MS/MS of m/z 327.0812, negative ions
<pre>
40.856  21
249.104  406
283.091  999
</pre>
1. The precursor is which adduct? [M-H]-
2. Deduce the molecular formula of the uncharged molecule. C17H16N2O3S
3. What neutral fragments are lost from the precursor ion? CO2 (carbon dioxide) to 283.091
4. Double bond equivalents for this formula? 11
5. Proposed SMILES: O=C(O)C1Cc2ccccc2CN1C(=O)c1csc(C2CC2)n1
6. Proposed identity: 2-(2-cyclopropyl-1,3-thiazole-4-carbonyl)-1,2,3,4-tetrahydroisoquinoline-3-carboxylic acid
7. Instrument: Bruker timsTOF Pro 2
8. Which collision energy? 20 eV
9. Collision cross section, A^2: 205.0
